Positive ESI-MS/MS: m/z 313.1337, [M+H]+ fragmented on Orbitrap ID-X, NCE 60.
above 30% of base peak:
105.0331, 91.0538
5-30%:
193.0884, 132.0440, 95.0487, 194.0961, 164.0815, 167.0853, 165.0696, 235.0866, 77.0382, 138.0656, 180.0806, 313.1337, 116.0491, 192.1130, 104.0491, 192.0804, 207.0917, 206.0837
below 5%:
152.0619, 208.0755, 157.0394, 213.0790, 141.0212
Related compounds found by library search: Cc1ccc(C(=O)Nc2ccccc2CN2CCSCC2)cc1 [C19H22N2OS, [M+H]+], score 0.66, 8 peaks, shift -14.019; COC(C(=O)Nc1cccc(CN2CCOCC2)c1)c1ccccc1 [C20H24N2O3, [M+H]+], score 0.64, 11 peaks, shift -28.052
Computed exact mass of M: 312.1263
Formulas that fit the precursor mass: C21H16N2O (+0.5 ppm), C18H17FN2O2 (-3.1 ppm), C10H19ClF2N6O (-4.1 ppm); 21 CHNOPSFCl formulas within 5 ppm
Predicted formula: C21H16N2O
Composition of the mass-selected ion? C21H17N2O+
Neutral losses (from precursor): C6H6 (benzene) to 235.0866
SMILES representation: O=c1n(-c2ccccc2)cc(-c2ccccc2)n1-c1ccccc1
